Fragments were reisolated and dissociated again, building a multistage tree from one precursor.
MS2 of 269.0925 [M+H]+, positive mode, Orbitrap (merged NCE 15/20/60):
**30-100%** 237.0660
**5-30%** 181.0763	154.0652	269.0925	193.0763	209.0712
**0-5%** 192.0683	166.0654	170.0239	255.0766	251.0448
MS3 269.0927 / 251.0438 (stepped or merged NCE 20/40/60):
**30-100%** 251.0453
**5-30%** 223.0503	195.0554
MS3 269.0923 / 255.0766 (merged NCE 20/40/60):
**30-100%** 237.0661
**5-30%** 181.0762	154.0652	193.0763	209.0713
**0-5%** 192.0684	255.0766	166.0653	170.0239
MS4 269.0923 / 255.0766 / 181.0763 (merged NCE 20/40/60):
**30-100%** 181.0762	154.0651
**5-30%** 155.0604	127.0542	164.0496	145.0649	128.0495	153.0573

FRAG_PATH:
C15H13N2O3+, minus CH6 gives C14H7N2O3+
C15H13N2O3+, minus CH2 gives C14H11N2O3+, minus C2H2O3 gives C12H9N2+
Molecular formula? C15H12N2O3. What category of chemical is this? Isoquinolones and derivatives. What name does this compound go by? methyl 1-oxo-4-(1H-pyrrol-2-yl)-2H-isoquinoline-3-carboxylate. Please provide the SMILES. COC(=O)c1[nH]c(=O)c2ccccc2c1-c1ccc[nH]1.
